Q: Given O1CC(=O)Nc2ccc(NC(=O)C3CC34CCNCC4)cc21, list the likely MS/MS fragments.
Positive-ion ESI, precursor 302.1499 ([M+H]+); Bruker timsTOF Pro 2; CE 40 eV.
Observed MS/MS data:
strong (>30%): 163.051 [C8H7N2O2+] 109.066 [C7H9O+] 81.070 [C6H9+]
medium (5-30%): 135.056 [C7H7N2O+] 79.054 [C6H7+] 138.092 [C8H12NO+] 110.097 [C7H12N+] 165.067 [C8H9N2O2+] 273.125 [C15H17N2O3+] 94.065 [C6H8N+] 93.070 [C7H9+] 120.082 [C8H10N+] 77.039 [C6H5+] 231.113 [C13H15N2O2+] 191.046 [C9H7N2O3+] 96.081 [C6H10N+] 91.055 [C7H7+]
weak (<5%): 83.086 [C6H11+] 177.066 [C9H9N2O2+] 80.050 [C5H6N+]
Collision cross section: 179.3
